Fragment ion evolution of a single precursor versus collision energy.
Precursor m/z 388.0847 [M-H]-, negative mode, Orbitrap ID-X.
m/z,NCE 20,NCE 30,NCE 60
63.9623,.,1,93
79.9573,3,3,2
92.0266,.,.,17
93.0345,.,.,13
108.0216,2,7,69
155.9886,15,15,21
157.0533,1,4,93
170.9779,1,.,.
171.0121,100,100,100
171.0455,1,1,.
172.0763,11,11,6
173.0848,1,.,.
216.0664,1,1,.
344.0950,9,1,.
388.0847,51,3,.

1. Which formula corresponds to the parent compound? C19H19NO6S
2. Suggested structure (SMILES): COc1ccc(S(=O)(=O)n2cc(CCC(=O)O)c3cc(OC)ccc32)cc1
3. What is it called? Indeglitazar
